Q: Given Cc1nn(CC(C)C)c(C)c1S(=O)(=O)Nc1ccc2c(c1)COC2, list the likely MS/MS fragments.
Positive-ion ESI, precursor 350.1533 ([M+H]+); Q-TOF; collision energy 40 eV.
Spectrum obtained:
abundant [>30%]: [134.061 [C8H8NO+] 136.076 [C8H10NO+] 152.132 [C9H16N2+] 159.023]
less abundant [5-30%]: [96.069 [C5H8N2+] 106.065 [C7H8N+] 109.077 [C6H9N2+]]
